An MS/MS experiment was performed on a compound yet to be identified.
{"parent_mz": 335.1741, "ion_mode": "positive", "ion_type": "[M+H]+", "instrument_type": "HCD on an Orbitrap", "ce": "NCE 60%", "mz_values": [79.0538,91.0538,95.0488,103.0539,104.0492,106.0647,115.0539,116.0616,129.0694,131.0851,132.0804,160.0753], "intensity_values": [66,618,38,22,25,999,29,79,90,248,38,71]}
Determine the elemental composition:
C21H22N2O2
Top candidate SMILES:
O=C(NCC1CC1c1ccccc1)C1CC(=O)N(c2ccccc2)C1
